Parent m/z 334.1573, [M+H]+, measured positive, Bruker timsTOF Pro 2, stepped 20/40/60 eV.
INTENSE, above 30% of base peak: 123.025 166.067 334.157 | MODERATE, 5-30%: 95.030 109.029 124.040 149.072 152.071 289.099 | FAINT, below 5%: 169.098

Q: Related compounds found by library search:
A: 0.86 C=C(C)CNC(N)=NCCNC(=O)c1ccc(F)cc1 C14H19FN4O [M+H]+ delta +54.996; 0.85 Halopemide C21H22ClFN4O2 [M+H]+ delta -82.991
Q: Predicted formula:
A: C17H20FN3O3
Q: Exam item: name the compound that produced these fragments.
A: N-[2-({3-[(dimethylamino)methyl]furan-2-yl}formamido)ethyl]-4-fluorobenzamide
Q: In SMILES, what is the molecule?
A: CN(C)Cc1ccoc1C(=O)NCCNC(=O)c1ccc(F)cc1
